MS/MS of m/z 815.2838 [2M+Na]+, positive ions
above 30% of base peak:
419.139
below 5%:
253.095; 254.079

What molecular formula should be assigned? C22H21FN2O4. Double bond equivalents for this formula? 13. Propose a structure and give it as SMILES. CC(=O)N1C=Cc2ccccc2C1CC(=O)NC(CC(=O)O)c1ccc(F)cc1. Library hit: 3-[2-(2-acetyl-1,2-dihydroisoquinolin-1-yl)acetamido]-3-(4-fluorophenyl)propanoic acid. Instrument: Bruker timsTOF Pro 2. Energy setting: 20/40/60 eV combined. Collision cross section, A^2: 285.0.
